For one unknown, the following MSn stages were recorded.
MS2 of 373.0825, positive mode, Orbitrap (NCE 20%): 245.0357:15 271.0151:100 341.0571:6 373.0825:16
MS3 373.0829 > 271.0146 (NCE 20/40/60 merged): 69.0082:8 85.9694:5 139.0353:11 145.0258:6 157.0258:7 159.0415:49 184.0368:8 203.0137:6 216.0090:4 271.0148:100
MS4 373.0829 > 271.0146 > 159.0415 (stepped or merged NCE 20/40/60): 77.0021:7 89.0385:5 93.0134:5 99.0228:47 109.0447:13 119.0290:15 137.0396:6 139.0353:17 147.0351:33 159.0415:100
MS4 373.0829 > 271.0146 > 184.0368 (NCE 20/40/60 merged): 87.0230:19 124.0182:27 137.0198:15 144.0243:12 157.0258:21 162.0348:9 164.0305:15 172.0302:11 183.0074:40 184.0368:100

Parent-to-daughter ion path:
C16H16F3N2O3S+ -(C5H10O2)-> C11H6F3N2OS+
adduct	[M+H]+
formula	C16H15F3N2O3S
smiles	CCC(C(=O)Nc1nc(-c2c(F)cc(F)cc2F)c(C)s1)C(=O)OC
